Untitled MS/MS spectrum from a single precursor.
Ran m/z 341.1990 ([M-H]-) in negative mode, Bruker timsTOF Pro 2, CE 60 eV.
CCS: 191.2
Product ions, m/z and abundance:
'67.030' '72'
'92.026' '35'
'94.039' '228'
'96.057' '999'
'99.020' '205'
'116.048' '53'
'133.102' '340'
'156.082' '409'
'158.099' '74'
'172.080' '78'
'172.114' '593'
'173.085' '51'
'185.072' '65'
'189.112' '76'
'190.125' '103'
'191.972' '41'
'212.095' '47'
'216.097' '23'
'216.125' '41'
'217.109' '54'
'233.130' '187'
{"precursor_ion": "C19H25N4O2-", "fragments": "172.114 C12H14N-; 156.082 C11H10N-; 133.102 C10H13-; 99.020 C3H3N2O2-; 96.057 C4H6N3-", "formula": "C19H26N4O2", "rdbe": "9", "smiles": "CCn1ccnc1CNC(=O)CNC(=O)c1ccc(C(C)(C)C)cc1", "name": "2-[(4-tert-butylphenyl)formamido]-N-[(1-ethyl-1H-imidazol-2-yl)methyl]acetamide"}
